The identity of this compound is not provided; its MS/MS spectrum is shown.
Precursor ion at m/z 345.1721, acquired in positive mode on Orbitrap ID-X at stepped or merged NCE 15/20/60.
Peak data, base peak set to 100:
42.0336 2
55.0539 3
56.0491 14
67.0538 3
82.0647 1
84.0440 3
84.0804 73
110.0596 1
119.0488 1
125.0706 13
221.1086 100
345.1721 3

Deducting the [M+H]+ adduct from the precursor gives 345.1721 - 1.0073 = 344.1648 Da.
Accurate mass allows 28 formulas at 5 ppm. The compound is C18H21FN4O2 (-0.1 ppm, 10 rings plus double bonds).
Product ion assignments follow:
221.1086 C12H14FN2O+, loss of C6H8N2O
125.0706 C6H9N2O+, loss of C12H13FN2O
84.0804 C5H10N+, loss of C13H12FN3O2; tetrahydropyridinium (piperidine type)
67.0538 C5H7+, loss of C13H15FN4O2
56.0491 C3H6N+, loss of C15H16FN3O2
These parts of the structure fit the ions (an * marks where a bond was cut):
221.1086 *C1CCCN(C(=O)Nc2ccc(F)cc2)C1
125.0706 *Oc1cc(C)nc(C)n1
84.0804 *C1CCCN(*)C1
These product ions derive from Cc1cc(OC2CCCN(C(=O)Nc3ccc(F)cc3)C2)nc(C)n1, molecular formula C18H21FN4O2.
